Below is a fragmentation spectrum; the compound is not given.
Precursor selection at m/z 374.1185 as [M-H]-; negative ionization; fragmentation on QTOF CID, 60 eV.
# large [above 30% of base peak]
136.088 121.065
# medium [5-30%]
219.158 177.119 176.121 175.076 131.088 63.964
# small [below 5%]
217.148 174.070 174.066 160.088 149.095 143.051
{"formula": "C18H21N3O4S", "smiles": "Cn1cc(NS(=O)(=O)c2cc(C(=O)O)cc3c2CCCC3)c(C2CC2)n1", "name": "4-[(3-cyclopropyl-1-methyl-1H-pyrazol-4-yl)sulfamoyl]-5,6,7,8-tetrahydronaphthalene-2-carboxylic acid"}
